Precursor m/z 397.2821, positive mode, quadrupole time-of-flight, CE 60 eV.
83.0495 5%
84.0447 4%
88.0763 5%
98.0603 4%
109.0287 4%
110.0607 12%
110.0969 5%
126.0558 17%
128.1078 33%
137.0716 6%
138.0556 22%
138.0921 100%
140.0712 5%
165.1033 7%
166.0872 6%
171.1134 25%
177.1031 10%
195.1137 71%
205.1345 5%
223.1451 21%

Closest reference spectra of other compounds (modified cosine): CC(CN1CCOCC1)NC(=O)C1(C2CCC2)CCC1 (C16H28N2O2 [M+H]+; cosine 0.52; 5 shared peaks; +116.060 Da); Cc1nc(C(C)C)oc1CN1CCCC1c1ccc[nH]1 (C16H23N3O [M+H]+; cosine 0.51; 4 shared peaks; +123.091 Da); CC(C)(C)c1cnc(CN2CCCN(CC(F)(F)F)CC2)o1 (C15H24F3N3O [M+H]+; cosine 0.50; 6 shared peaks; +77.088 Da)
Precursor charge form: [M+H]+
Molecular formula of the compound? C20H36N4O4
Which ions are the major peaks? 195.1137 C10H15N2O2+, 171.1134 C8H15N2O2+, 138.0921 C8H12NO+, 138.0556 C7H8NO2+, 128.1078 C7H14NO+
functional_groups: amide; tertiary amine; morpholine
Which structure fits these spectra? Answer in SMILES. CC(CNC(=O)C1(C(=O)NCC(C)N2CCOCC2)CCC1)N1CCOCC1
